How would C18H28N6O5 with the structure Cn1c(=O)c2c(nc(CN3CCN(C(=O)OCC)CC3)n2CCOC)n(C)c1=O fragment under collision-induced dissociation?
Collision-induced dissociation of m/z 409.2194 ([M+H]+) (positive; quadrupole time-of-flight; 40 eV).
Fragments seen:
**30-100%** 221.104 [C10H13N4O2+] / 210.088 / 166.098 / 125.071 [C6H9N2O+]
**5-30%** 251.114 [C11H15N4O3+] / 153.067 [C7H9N2O2+] / 194.093 / 182.093 / 171.113 [C8H15N2O2+] / 180.077 / 84.044 [C4H6NO+] / 154.064
Collision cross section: 201.5
